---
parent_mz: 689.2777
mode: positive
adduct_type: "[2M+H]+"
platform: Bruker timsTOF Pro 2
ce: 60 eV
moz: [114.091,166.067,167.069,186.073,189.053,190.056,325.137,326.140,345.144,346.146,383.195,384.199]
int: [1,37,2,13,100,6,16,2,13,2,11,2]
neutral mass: 344.1348
formula: C16H19F3N2O3
precursor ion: C32H39F6N4O6+
fragments: 189.053 C9H8F3O+; 186.073 C9H10F2NO+
smiles: COc1ccc(CNC(=O)NC2CC3CCC2O3)c(C(F)(F)F)c1
